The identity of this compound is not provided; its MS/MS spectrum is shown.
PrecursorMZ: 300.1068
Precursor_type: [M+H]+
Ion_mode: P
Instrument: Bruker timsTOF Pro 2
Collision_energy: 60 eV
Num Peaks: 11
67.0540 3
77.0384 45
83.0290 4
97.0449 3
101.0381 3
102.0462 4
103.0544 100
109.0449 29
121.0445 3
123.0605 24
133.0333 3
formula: C14H18FNO3S
smiles: O=C(CCc1cccc(F)c1)NC1CCCS(=O)(=O)C1
